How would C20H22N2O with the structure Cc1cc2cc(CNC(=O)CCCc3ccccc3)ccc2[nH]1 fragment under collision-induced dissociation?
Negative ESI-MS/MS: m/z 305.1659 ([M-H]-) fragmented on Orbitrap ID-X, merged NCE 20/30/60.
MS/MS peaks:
41.9980  0.168
58.0293  0.642
162.0921  1.000
305.1652  0.551
